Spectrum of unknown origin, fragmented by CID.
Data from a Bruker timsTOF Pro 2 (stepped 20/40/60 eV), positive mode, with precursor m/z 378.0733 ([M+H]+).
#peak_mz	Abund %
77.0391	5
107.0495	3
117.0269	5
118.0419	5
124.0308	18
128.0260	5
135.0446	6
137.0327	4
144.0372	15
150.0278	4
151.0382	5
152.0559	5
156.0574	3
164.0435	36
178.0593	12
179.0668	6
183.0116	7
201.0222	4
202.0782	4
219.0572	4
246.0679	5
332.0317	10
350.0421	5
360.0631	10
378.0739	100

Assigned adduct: [M+H]+. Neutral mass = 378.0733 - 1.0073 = 377.0660 Da.
Formula: C14H14F3N3O4S, +0.8 ppm, RDBE 8 (one of 155 candidates at 10 ppm).
Diagnostic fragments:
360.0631 C14H13F3N3O3S+, loss of water (H2O)
350.0421 C12H11F3N3O4S+, loss of ethylene (C2H4)
332.0317 C12H9F3N3O3S+, loss of C2H6O
178.0593 C6H7F3N3+, loss of C8H8O4S
164.0435 C5H5F3N3+, loss of C9H10O4S
144.0372 C5H4F2N3+, loss of C9H11FO4S
137.0327 C4H4F3N2+, loss of C10H11NO4S
135.0446 C8H7O2+, loss of C6H8F3N3O2S
77.0391 C6H5+, loss of C8H10F3N3O4S; phenyl
We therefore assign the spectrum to c1(S(=O)(=O)Nc2cnn(CC)c2C(F)(F)F)ccc(C(=O)O)cc1C, a compound of formula C14H14F3N3O4S.
